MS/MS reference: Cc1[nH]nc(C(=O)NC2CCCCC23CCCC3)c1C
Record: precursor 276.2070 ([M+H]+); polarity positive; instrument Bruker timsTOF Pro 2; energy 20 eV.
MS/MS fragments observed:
MZ: 81.070, relInt: 15, annotation: C6H9+
MZ: 95.086, relInt: 9, annotation: C7H11+
MZ: 123.056, relInt: 91, annotation: C6H7N2O+
MZ: 137.133, relInt: 12, annotation: C10H17+
MZ: 140.083, relInt: 100, annotation: C6H10N3O+
MZ: 276.208, relInt: 18, annotation: C16H26N3O+
